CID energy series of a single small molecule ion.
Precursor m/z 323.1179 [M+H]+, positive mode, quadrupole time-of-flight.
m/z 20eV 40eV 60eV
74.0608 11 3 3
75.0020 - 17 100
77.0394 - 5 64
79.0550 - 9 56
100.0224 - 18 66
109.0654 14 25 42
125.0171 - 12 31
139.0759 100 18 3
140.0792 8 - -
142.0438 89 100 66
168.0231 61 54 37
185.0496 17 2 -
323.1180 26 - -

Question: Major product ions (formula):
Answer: 185.0496 C6H9N4OS+; 168.0231 C6H6N3OS+; 142.0438 C5H8N3S+; 139.0759 C8H11O2+; 125.0171 C5H5N2S+; 109.0654 C7H9O+; 79.0550 C6H7+; 77.0394 C6H5+
Question: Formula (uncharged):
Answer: C14H18N4O3S
Question: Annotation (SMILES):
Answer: COCC(NC(=O)Nc1nnc(C2CC2)s1)c1ccc(C)o1
